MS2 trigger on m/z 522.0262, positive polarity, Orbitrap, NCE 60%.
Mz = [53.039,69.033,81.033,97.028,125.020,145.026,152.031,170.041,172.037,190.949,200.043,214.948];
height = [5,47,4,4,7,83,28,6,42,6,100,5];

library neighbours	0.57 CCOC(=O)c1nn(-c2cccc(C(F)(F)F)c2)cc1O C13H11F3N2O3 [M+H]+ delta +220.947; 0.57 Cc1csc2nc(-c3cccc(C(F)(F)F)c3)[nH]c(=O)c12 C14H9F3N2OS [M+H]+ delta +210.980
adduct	[M+H]+
formula	C20H16Cl2F3N3O4S
class	Triazoles
smiles	OCC1OC(Sc2ccc(Cl)c(Cl)c2)C(O)C(n2cc(-c3cc(F)c(F)c(F)c3)nn2)C1O
